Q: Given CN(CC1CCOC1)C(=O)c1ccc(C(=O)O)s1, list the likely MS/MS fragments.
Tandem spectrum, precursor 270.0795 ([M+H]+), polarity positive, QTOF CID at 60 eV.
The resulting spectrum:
<Mz>82.996 110.991 154.981</Mz>
<h>0.30 1.00 0.52</h>
Ion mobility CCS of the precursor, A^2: 157.6
